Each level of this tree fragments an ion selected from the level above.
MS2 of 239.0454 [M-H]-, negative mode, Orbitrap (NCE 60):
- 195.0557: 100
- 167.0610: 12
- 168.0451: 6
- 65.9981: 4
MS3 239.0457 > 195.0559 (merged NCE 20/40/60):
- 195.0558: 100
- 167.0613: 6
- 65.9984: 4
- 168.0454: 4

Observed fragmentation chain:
C13H7N2O3- -(CO2)-> C12H7N2O-
Q: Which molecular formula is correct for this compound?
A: C13H8N2O3
Q: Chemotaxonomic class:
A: Phenanthrolines
Q: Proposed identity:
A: 1,4-DPCA
Q: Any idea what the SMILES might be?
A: O=C(O)c1c[nH]c2c(ccc3cccnc32)c1=O
